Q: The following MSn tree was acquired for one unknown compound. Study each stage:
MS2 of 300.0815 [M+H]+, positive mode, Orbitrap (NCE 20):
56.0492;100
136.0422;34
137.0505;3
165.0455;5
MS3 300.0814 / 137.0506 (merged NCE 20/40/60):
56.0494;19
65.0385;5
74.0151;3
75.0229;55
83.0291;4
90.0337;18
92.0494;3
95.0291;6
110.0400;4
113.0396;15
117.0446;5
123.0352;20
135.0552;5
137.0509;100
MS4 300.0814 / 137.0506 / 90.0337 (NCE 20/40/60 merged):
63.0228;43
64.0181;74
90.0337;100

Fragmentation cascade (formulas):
C12H15FN3O3S+, minus C5H9NO3S gives C7H6FN2+, minus CH2FN gives C6H4N+
Q: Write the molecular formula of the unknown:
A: C12H14FN3O3S
Q: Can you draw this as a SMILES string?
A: CS(=O)(=O)CCC(N)c1nc(-c2ccccc2F)no1
